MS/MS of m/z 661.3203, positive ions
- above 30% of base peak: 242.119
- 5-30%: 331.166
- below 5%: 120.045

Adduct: [2M+H]+
Formula: C18H22N2O4
Smiles: CC(NC(=O)c1ccc(NC(=O)CC2=CCCCC2)cc1)C(=O)O
Name: 2-({4-[2-(cyclohex-1-en-1-yl)acetamido]phenyl}formamido)propanoic acid
Instrument: Bruker timsTOF Pro 2
Collision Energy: 40 eV
Ccs: 264.3
